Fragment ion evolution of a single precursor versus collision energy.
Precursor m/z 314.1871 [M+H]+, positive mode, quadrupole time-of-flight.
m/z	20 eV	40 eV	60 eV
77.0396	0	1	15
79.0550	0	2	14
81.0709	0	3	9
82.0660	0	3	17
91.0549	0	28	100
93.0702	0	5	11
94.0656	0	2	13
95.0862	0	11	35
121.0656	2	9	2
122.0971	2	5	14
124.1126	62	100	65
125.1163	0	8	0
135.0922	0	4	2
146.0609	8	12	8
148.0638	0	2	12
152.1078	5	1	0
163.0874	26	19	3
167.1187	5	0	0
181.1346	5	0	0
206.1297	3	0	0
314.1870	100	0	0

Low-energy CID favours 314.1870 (C18H24N3O2+), whereas high-energy CID favours 91.0549 (C7H7+).
Main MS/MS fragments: 163.0874 C9H11N2O+, 148.0638 C8H8N2O+, 146.0609 C9H8NO+, 124.1126 C8H14N+, 122.0971 C8H12N+, 95.0862 C7H11+, 94.0656 C6H8N+, 93.0702 C7H9+
Formula: C18H23N3O2
SMILES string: Cc1ccccc1OCc1noc(C23CCCCC2NCC3)n1
